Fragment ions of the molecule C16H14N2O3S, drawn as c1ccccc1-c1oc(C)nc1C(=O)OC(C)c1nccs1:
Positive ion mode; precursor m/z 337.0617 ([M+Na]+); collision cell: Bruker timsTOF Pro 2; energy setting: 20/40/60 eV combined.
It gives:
226.048	100	C11H9NNaO3+
337.061	68	C16H14N2NaO3S+
182.059	38	C10H9NNaO+
112.023	5	C5H6NS+
227.057	2
115.058	2
Ion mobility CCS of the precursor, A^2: 253.1
